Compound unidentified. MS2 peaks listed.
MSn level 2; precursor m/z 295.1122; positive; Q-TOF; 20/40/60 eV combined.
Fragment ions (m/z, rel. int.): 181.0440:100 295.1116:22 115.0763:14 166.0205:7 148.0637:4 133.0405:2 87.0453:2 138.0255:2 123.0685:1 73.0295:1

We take [M+H]+, so the intact neutral weighs 295.1122 - 1.0073 = 294.1049 Da.
39 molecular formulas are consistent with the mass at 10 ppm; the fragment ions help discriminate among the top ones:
C14H18N2O3S +3.8 ppm, 100%
C7H18F3N4O3P -6.6 ppm, 98%
C8H19N6O2PS +7.3 ppm, 98%
C14H18N2O3S (+3.8 ppm, RDBE 7) gives the best fit to the product ions.
Peak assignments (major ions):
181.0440 C8H9N2OS+, loss of C6H10O2
166.0205 C7H6N2OS+, loss of C7H13O2
148.0637 C8H8N2O+, loss of C6H11O2S
115.0763 C6H11O2+, loss of C8H8N2OS
Which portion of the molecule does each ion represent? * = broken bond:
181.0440 *Sc1nc2ccc(OC)cc2[nH]1
166.0205 *Oc1ccc2nc(S*)[nH]c2c1
148.0637 *c1nc2ccc(OC)cc2[nH]1
115.0763 *CCC1OCCCO1
With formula C14H18N2O3S, the structure that explains the spectrum is COc1ccc2nc(SCCC3OCCCO3)[nH]c2c1.
